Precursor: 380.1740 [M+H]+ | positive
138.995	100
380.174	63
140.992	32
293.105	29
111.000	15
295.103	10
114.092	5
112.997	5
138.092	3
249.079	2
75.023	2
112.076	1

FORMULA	C19H26ClN3O3
NEUTRAL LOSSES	C4H9NO (morpholine) to 293.105
GROUPS	amide, tertiary amine, benzene ring, piperidine, morpholine, aryl chloride
NAME	1-(2-chlorobenzoyl)-N-[2-(morpholin-4-yl)ethyl]piperidine-4-carboxamide
SMILES	O=C(NCCN1CCOCC1)C1CCN(C(=O)c2ccccc2Cl)CC1
INSTRUMENT	Bruker timsTOF Pro 2
COLLISION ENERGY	stepped 20/40/60 eV
CCS	180.3
